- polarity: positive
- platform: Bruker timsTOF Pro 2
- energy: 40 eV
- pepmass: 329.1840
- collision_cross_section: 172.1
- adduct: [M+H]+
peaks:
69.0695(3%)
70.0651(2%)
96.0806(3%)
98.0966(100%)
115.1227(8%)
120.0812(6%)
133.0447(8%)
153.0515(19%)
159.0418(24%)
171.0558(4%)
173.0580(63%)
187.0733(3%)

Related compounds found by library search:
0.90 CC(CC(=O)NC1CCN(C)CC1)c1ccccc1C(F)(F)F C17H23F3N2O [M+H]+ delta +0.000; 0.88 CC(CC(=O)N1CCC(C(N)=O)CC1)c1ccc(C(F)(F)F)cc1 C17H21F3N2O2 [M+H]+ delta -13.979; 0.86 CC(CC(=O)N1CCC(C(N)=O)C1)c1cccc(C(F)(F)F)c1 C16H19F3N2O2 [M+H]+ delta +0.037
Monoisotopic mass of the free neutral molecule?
328.1762
Proposed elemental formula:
C17H23F3N2O
Precursor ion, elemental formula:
C17H24F3N2O+
What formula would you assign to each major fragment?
173.0580 C9H8F3+, 159.0418 C8H6F3+, 98.0966 C6H12N+
Molecule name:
1-(4-amino-2-methylpiperidin-1-yl)-3-[3-(trifluoromethyl)phenyl]butan-1-one
Which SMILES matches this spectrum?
CC(CC(=O)N1CCC(N)CC1C)c1cccc(C(F)(F)F)c1
